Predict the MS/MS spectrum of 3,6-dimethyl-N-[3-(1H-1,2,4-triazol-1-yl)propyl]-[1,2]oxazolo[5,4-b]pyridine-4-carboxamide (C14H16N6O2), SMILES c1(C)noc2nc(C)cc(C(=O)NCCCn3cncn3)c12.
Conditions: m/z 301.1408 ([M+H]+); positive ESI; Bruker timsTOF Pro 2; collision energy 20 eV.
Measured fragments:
  232.108 = 100 = C12H14N3O2+
  84.055 = 10 = C3H6N3+
  110.071 = 9 = C5H8N3+
  183.124 = 9
  301.141 = 7 = C14H17N6O2+
  175.050 = 7 = C9H7N2O2+
  100.076 = 7
  270.099 = 3 = C13H12N5O2+
